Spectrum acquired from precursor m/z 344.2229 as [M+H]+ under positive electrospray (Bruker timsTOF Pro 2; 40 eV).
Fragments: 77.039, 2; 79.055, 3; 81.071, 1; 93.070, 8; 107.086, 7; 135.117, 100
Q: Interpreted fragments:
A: 135.117 C10H15+; 107.086 C8H11+; 93.070 C7H9+; 79.055 C6H7+
Q: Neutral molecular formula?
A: C21H29NO3
Q: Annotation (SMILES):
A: COc1ccc(CCC(=O)NC23CC4CC(CC(C4)C2)C3)cc1OC
